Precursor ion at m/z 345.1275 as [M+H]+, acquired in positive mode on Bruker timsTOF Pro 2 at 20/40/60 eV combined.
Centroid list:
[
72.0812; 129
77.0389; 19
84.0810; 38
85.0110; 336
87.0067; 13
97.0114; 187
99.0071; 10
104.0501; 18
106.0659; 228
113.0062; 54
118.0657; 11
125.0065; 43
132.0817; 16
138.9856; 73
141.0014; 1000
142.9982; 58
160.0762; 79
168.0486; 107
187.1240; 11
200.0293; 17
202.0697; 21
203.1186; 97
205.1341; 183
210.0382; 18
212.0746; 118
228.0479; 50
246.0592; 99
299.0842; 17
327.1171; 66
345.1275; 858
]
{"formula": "C18H20N2O3S", "smiles": "CCN(Cc1ccsc1C(=O)O)C1CCN(c2ccccc2)C1=O", "name": "3-{[ethyl(2-oxo-1-phenylpyrrolidin-3-yl)amino]methyl}thiophene-2-carboxylic acid"}
